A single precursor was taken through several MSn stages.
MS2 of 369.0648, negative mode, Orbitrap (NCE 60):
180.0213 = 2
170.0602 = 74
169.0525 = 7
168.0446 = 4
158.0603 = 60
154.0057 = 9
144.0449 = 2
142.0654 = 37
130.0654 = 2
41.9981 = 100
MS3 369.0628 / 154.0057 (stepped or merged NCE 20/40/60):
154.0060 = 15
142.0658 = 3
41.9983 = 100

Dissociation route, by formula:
C19H14ClN2O4-, minus C12H9NO3 gives C7H5ClNO-
adduct	[M-H]-
formula	C19H15ClN2O4
class	Benzoic acids and derivatives
smiles	O=C(NC(Cc1cc(=O)[nH]c2ccccc12)C(=O)O)c1ccc(Cl)cc1
name	rebamipide
